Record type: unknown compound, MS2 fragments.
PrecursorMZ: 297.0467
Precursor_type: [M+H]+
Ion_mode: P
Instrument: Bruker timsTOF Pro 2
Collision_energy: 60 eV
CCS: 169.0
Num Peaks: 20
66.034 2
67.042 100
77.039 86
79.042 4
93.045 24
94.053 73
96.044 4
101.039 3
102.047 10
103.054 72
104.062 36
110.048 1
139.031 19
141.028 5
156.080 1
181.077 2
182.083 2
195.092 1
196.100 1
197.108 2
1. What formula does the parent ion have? C13H14ClN2O2S+
2. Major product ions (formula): 139.031 C8H8Cl+, 104.062 C8H8+, 103.054 C8H7+, 102.047 C8H6+, 94.053 C5H6N2+, 93.045 C5H5N2+, 79.042 C5H5N+, 77.039 C6H5+
3. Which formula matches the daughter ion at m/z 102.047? C8H6+
4. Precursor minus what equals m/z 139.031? C5H6N2O2S
5. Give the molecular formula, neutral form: C13H13ClN2O2S
6. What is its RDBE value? 8
7. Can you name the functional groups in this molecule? sulfonamide, benzene ring, pyridine, aryl chloride
8. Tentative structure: Cc1cc(S(=O)(=O)Nc2ccncc2)c(C)cc1Cl
9. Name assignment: 4-chloro-2,5-dimethyl-N-(pyridin-4-yl)benzene-1-sulfonamide
